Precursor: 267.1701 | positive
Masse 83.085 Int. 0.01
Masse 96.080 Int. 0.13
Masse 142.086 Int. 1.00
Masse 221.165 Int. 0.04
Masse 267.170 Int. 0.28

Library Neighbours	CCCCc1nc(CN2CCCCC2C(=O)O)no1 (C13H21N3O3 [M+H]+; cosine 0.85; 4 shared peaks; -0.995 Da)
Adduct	[M+H]+
Neutral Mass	266.1630
Candidate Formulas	C14H22N2O3 (-0.8 ppm), C9H23ClN6O (+2.4 ppm), C7H22N8OS (-3.4 ppm); 6 CHNOPSFCl formulas within 5 ppm
Formula	C14H22N2O3
Fragments	221.165 C13H21N2O+; 142.086 C7H12NO2+; 96.080 C6H10N+
Smiles	O=C(O)C1C2CCC(C2)N1C(=O)NC1CCCCC1
Instrument	Orbitrap ID-X
Collision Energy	20% (normalized)
